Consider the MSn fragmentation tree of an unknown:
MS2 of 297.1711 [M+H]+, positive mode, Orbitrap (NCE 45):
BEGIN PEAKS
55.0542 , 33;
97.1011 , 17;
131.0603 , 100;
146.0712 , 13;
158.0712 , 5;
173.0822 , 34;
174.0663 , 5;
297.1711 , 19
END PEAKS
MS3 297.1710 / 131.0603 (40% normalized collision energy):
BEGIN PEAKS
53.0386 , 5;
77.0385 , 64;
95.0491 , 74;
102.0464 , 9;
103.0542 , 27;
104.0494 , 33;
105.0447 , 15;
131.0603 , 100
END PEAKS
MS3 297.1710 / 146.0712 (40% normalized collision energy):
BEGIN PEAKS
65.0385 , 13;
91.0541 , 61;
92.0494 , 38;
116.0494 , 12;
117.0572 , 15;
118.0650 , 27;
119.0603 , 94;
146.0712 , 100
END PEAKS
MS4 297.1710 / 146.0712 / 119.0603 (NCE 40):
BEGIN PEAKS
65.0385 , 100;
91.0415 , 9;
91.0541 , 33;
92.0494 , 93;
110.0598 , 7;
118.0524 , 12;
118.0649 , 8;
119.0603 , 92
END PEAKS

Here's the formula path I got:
C17H21N4O+, minus C9H14N2O gives C8H7N2+
formula	C17H20N4O
smiles	CC1(C)CCCC1c1nc(Cc2ccc3cn[nH]c3c2)no1
